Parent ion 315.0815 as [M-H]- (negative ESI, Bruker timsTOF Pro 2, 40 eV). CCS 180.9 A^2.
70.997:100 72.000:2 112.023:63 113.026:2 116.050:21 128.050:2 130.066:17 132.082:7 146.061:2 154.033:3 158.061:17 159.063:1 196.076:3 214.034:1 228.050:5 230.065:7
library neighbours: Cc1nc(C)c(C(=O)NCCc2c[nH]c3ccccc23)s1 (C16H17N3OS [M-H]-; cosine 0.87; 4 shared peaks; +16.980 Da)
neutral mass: 316.0882
formula: C16H16N2O3S
fragments: 230.065 C13H12NOS-, 158.061 C10H8NO-, 130.066 C9H8N-, 116.050 C8H6N-, 112.023 C5H6NS-
smiles: Cc1nc(C)c(C(=O)N2CC(CC(=O)O)c3ccccc32)s1
